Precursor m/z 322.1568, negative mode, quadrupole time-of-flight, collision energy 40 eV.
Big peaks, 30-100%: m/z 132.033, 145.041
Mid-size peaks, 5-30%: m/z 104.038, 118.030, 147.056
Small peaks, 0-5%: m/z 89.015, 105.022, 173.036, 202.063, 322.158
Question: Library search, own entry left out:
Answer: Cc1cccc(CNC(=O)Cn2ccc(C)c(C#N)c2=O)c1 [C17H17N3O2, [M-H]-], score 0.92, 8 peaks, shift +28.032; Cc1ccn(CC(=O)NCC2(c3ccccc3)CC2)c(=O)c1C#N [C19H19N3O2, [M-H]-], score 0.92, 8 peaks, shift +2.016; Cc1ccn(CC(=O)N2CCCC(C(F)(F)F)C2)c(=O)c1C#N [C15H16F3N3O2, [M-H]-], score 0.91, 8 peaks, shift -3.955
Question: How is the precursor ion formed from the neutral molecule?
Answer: [M-H]-
Question: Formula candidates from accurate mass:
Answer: C14H24F3N3S (-0.7 ppm), C19H21N3O2 (+2.2 ppm), C16H25N3O2S (-8.3 ppm), C12H26FN5S2 (+8.4 ppm); 28 CHNOPSFCl formulas within 10 ppm
Question: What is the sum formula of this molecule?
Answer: C19H21N3O2
Question: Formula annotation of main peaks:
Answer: 173.036 C9H5N2O2-, 147.056 C8H7N2O-, 145.041 C8H5N2O-, 132.033 C7H4N2O-, 118.030 C7H4NO-, 105.022 C6H3NO-, 104.038 C6H4N2-, 89.015 C5HN2-
Question: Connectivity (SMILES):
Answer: Cc1ccn(CC(=O)NCC(C)(C)c2ccccc2)c(=O)c1C#N
